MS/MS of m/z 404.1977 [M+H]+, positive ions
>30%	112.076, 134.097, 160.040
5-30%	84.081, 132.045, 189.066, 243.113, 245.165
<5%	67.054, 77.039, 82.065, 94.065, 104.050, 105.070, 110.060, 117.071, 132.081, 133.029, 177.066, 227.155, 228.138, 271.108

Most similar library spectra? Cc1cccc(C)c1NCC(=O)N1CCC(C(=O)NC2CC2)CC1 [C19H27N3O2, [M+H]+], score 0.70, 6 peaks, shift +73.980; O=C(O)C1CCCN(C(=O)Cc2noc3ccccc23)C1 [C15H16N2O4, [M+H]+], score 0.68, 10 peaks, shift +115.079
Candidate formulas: C19H28F3N3OS (-0.2 ppm), C24H25N3O3 (+2.1 ppm), C24H25F4N (-4.7 ppm), C24H28ClF2N (+6.4 ppm), C21H35Cl2NS (+9.2 ppm); 96 CHNOPSFCl formulas within 10 ppm
Neutral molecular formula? C24H25N3O3
Canonical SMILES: O=C(Cc1noc2ccccc12)N1CCC(C(=O)N2CCc3ccccc3C2)CC1
MS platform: Bruker timsTOF Pro 2
CE: 40 eV
Collision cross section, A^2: 200.0
